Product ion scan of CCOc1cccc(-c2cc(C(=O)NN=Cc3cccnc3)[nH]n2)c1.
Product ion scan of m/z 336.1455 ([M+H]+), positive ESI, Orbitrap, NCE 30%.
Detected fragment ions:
**S, above 30% of base peak** 233.0922 122.0708 [C6H8N3+]
**M, 5-30%** 215.0818 [C12H11N2O2+]
**W, below 5%** 336.1459 [C18H18N5O2+] 105.0443 [C6H5N2+]
